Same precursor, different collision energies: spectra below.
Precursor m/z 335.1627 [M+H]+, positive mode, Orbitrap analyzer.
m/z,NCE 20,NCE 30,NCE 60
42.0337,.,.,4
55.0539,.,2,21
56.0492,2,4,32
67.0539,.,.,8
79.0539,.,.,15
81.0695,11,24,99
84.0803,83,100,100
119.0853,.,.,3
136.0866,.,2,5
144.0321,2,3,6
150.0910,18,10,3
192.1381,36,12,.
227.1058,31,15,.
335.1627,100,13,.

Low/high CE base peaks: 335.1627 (C17H24ClN4O+) / 84.0803 (C5H10N+).
1. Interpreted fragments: 227.1058 C10H16ClN4+, 192.1381 C12H18NO+, 150.0910 C9H12NO+, 84.0803 C5H10N+, 81.0695 C6H9+, 79.0539 C6H7+, 56.0492 C3H6N+, 55.0539 C4H7+
2. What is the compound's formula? C17H23ClN4O
3. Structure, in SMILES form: CN(c1ncc(Cl)cn1)C1CCN(C(=O)C2CC=CCC2)CC1
